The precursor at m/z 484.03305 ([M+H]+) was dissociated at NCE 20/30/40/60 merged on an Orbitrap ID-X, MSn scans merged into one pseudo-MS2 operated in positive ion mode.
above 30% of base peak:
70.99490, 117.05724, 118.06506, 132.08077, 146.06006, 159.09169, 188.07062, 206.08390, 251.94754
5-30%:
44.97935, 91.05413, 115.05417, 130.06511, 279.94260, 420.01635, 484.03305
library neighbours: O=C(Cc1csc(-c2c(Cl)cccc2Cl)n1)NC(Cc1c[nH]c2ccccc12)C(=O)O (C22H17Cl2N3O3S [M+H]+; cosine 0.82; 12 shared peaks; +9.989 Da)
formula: C22H18BrN3O3S
fragments: 279.94260 C11H7BrNOS+, 251.94754 C10H7BrNS+, 188.07062 C11H10NO2+, 159.09169 C10H11N2+, 132.08077 C9H10N+, 118.06506 C8H8N+, 117.05724 C8H7N+, 115.05417 C9H7+
class: Carboxylic acids and derivatives
smiles: O=C(Cc1csc(-c2cccc(Br)c2)n1)NC(Cc1c[nH]c2ccccc12)C(=O)O
